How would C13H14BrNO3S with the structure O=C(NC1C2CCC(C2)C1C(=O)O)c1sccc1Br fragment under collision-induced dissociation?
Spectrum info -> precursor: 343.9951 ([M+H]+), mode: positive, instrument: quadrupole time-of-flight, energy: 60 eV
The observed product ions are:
{"peak_list": [[81.9876, 15.2], [93.0342, 36.3], [93.0706, 6.6], [109.9830, 6.2], [121.0653, 22.4], [160.9053, 11.4], [188.9006, 100.0]]}
CCS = 161.1
